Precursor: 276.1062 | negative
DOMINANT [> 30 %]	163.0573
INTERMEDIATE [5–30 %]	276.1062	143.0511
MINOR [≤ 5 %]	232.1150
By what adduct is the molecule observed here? [M-H]-. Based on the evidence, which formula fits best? C12H17F2NO4. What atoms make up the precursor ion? C12H16F2NO4-. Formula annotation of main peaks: 163.0573 C7H9F2O2-. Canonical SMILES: O=C(O)C1COCCN1C(=O)C1CCC(F)(F)CC1. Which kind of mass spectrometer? Bruker timsTOF Pro 2. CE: 20 eV. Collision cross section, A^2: 161.1.
